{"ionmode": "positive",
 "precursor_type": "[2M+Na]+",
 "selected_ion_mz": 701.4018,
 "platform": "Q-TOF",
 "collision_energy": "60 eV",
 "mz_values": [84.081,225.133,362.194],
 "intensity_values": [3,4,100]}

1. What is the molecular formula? C19H25N5O
2. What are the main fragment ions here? 362.194 C19H25N5NaO+
3. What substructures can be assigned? amide, tertiary amine, benzene ring, pyrrolidine
4. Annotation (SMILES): CC(C)n1cc(C(=O)N2CCc3c(CN4CCCC4)cccc32)nn1
